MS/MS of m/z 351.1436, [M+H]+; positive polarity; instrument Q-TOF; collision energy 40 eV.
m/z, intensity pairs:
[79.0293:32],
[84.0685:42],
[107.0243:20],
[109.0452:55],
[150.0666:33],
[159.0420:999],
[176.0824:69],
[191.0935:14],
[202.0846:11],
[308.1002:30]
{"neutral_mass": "350.1354", "formula": "C17H17F3N4O", "smiles": "O=C(c1cnccn1)N1CCN(Cc2ccc(C(F)(F)F)cc2)CC1"}
